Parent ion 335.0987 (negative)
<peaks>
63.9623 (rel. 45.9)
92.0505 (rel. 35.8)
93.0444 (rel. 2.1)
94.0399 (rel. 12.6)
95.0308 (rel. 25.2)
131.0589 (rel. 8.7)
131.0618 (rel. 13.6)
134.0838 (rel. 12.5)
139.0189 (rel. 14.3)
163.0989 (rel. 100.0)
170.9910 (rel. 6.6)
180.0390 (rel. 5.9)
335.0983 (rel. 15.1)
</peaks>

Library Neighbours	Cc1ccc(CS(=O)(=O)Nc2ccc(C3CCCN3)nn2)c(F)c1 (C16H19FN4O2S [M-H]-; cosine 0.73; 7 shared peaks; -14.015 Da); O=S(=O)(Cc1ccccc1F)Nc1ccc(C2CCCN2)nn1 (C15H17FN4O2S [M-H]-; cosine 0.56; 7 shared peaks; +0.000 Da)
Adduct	[M-H]-
Neutral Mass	336.1056
Candidate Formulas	C15H17FN4O2S (+1.0 ppm), C7H22ClFN8S2 (-6.4 ppm), C17H15F3N2O2 (-7.7 ppm), C8H17F4N6O2P (-8.0 ppm); 82 CHNOPSFCl formulas within 10 ppm
Formula	C15H17FN4O2S
Smiles	O=S(=O)(Cc1cccc(F)c1)Nc1ccc(C2CCCN2)nn1
Instrument	Bruker timsTOF Pro 2
Collision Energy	40 eV
Ccs	179.1
